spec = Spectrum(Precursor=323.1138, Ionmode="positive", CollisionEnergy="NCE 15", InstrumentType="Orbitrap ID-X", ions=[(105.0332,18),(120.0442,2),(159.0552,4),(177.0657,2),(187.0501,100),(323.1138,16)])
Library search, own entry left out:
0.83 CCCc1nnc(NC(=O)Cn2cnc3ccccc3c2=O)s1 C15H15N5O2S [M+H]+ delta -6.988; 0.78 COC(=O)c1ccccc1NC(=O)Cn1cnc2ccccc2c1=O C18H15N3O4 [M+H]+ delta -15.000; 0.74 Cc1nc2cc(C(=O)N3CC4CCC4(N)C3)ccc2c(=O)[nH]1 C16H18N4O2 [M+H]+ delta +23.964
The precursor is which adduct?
[M+H]+
Elemental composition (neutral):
C17H14N4O3
Give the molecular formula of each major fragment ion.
187.0501 C10H7N2O2+; 159.0552 C9H7N2O+; 105.0332 C7H5O+
Please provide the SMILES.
O=C(Cn1cnc2ccccc2c1=O)NNC(=O)c1ccccc1
